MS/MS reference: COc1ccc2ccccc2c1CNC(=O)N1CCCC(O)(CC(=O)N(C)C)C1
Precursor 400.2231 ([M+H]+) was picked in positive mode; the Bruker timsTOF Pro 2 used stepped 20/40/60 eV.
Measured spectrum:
• 96.082,14 <C6H10N+>
• 115.055,9 <C9H7+>
• 141.070,61 <C11H9+>
• 169.134,8 <C9H17N2O+>
• 171.081,100 <C12H11O+>
• 187.145,22 <C9H19N2O2+>
• 213.124,10 <C10H17N2O3+>
• 242.151,4 <C11H20N3O3+>
